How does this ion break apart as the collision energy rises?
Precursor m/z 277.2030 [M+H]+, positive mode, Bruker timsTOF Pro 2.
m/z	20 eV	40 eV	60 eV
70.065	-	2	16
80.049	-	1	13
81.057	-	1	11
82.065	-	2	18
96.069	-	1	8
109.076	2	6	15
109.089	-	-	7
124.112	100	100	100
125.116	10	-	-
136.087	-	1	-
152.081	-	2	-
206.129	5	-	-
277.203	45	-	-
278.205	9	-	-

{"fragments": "124.112 C8H14N+; 109.076 C6H9N2+; 82.065 C5H8N+; 81.057 C5H7N+; 80.049 C5H6N+; 70.065 C4H8N+", "formula": "C15H24N4O", "smiles": "Cn1ccnc1CCNC(=O)C(C1CC1)N1CCCC1"}
